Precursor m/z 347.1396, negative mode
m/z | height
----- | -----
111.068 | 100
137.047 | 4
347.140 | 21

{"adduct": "[M-H]-", "neutral_mass": "348.1465", "candidate_formulas": "C16H21ClN6O (+1.0 ppm), C14H20N8OS (-3.5 ppm), C14H25FN4OS2 (+4.3 ppm), C11H21FN8O2S (-6.7 ppm); 67 CHNOPSFCl formulas within 10 ppm", "formula": "C16H21ClN6O", "precursor_ion": "C16H20ClN6O-", "fragments": "137.047 C5H5N4O-; 111.068 C4H7N4-", "groups": "aniline nitrogen, urea, benzene ring, pyrrolidine, aryl chloride", "smiles": "N(CC1CCN(c2ccccc2Cl)C1)C(=O)NCc1nc(C)n[nH]1", "instrument": "Bruker timsTOF Pro 2", "collision_energy": "20 eV", "ccs": "181.4"}
